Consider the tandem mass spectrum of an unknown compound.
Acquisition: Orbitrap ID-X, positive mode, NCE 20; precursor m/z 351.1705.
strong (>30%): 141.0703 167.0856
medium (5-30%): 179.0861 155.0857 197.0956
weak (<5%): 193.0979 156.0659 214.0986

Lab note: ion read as [M+H]+, so M = 351.1705 - 1.0073 = 350.1632 Da.
29 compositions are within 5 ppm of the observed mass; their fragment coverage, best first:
C21H22N2O3 +0.5 ppm, 100%
C14H22N8OS -1.4 ppm, 100%
C9H22F4N8S +2.3 ppm, 99%
Result: C21H22N2O3 (+0.5 ppm, RDBE 12). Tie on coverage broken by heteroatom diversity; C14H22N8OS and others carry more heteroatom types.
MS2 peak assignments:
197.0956 C14H13O+, loss of C7H10N2O2
179.0861 C14H11+, loss of C7H12N2O3
167.0856 C13H11+, loss of C8H12N2O3
155.0857 C12H11+, loss of C9H12N2O3
141.0703 C11H9+, loss of C10H14N2O3
Everything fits O=C(c1cc(C(C)C)on1)N1CC(OCc2cccc3ccccc23)C1, a C21H22N2O3 molecule.
